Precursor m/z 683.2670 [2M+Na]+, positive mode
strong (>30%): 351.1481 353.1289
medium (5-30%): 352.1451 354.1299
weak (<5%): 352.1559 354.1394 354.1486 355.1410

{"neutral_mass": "330.1380", "formula": "C18H19FN2O3", "smiles": "C(O)C1CC(F)CN1C(=O)c1cncc(-c2ccc(OC)cc2)c1", "instrument": "Bruker timsTOF Pro 2", "collision_energy": "40 eV", "ccs": "259.2"}
